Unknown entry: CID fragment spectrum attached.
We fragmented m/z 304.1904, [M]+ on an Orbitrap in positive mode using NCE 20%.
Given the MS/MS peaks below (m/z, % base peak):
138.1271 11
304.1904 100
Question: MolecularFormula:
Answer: C18H26NO3+
Question: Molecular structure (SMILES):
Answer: C[N+]1(C)C2CCC1CC(OC(=O)C(CO)c1ccccc1)C2
Question: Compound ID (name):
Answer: Methylatropine
